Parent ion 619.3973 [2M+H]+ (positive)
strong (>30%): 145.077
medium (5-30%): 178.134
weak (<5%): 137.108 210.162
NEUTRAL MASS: 309.1953
FORMULA: C18H23N5
NAME: ({2-methyl-5H,6H,7H,8H-imidazo[1,2-a]pyridin-8-yl}methyl)({7-methylimidazo[1,2-a]pyridin-3-yl}methyl)amine
SMILES: Cc1ccn2c(CNCC3CCCn4cc(C)nc43)cnc2c1
INSTRUMENT: Bruker timsTOF Pro 2
COLLISION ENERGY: 60 eV
CCS: 240.6
